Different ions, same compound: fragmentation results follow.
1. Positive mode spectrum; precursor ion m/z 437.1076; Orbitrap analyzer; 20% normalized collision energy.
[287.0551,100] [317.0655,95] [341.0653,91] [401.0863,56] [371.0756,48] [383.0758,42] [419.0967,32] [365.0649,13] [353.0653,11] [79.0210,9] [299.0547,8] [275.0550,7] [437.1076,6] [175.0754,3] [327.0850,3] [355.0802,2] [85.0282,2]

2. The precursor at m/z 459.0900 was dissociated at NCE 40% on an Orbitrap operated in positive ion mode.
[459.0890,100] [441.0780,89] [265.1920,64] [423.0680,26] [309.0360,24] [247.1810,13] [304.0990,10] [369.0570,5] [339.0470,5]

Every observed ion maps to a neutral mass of 436.1003 from 437.1076 as [M+H]+; 436.1008 from 459.0900 as [M+Na]+.
1. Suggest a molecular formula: C20H20O11
2. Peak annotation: from the [M+Na]+ precursor, 441.0780 C20H18NaO10+; 423.0680 C20H16NaO9+; 369.0570 C17H14NaO8+; 339.0470 C16H12NaO7+; 309.0360 C15H10NaO6+
3. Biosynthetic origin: Shikimates and Phenylpropanoids; Xanthones
4. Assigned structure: COc1cc2c(=O)c3c(O)c(C4OC(CO)C(O)C(O)C4O)c(O)cc3oc2cc1O
5. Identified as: 7-O-Methylmangiferin
